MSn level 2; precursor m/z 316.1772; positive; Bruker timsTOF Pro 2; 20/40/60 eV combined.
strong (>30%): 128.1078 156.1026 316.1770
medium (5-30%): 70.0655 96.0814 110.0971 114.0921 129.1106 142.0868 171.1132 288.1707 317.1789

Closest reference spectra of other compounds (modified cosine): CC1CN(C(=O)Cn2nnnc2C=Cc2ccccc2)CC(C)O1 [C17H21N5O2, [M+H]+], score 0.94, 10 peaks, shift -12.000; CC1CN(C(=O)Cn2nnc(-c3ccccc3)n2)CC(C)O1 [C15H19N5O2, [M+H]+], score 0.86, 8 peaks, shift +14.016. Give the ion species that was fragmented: [M+H]+. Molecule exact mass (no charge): 315.1695. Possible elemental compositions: C16H21N5O2 (+1.3 ppm), C10H27Cl2N7 (-1.8 ppm), C13H25ClF3N3 (+3.2 ppm), C11H27FN3O4P (-7.6 ppm), C13H25N5O2S (-9.4 ppm); 24 CHNOPSFCl formulas within 10 ppm. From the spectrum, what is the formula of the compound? C16H21N5O2. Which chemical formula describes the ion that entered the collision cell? C16H22N5O2+. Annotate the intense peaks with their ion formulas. 156.1026 C8H14NO2+, 128.1078 C7H14NO+, 114.0921 C6H12NO+, 110.0971 C7H12N+, 70.0655 C4H8N+. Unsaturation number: 9. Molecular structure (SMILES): Cc1ccc(-c2nnn(CC(=O)N3CC(C)OC(C)C3)n2)cc1.
